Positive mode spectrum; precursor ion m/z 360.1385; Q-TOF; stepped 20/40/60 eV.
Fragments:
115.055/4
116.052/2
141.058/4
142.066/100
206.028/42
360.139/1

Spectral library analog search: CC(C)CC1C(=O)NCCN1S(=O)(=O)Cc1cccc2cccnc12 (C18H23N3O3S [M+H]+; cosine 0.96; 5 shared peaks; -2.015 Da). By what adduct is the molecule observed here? [M+H]+. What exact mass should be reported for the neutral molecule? 359.1304. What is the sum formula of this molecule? C18H21N3O3S. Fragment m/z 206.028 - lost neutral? C8H14N2O. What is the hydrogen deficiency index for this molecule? 10. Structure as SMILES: O=C1CN(S(=O)(=O)Cc2cccc3cccnc23)C2CCCCC2N1.
